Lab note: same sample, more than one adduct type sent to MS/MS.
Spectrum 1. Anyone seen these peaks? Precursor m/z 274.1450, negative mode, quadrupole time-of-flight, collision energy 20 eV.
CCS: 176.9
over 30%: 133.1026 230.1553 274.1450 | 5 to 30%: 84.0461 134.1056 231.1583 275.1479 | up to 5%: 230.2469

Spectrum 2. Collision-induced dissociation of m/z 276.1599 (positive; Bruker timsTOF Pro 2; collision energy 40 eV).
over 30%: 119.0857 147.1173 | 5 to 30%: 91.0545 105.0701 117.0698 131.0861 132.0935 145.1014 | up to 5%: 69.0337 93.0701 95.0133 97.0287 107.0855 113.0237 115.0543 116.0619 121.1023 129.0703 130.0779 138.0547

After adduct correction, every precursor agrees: 275.1523 from 274.1450 as [M-H]-, 275.1526 from 276.1599 as [M+H]+.
What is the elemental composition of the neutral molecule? C16H21NO3
Peak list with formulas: from the [M+H]+ precursor, 147.1173 C11H15+; 145.1014 C11H13+; 132.0935 C10H12+; 119.0857 C9H11+; 105.0701 C8H9+
Annotated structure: Cc1cc(C)c(CCNC(=O)C2(C(=O)O)CC2)c(C)c1
Annotated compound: 1-{[2-(2,4,6-trimethylphenyl)ethyl]carbamoyl}cyclopropane-1-carboxylic acid
